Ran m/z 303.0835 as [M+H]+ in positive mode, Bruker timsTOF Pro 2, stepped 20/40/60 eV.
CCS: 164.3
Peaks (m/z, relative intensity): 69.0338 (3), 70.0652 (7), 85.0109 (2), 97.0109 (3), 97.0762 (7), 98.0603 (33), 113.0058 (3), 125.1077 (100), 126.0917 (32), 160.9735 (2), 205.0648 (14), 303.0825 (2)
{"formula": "C12H18N2O3S2", "smiles": "Cc1ccc(S(=O)(=O)NCCCN2CCCC2=O)s1"}
